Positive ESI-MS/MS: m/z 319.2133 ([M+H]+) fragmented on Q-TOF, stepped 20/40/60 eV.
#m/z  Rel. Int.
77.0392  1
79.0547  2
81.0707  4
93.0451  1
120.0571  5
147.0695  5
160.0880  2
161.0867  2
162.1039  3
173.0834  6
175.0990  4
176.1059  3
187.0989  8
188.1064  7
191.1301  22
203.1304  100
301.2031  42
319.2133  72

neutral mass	318.2056
formula	C17H26N4O2
name	4-[2-({2-tert-butylpyrazolo[1,5-a]pyrazin-4-yl}amino)ethyl]oxan-4-ol
smiles	CC(C)(C)c1cc2c(NCCC3(O)CCOCC3)nccn2n1
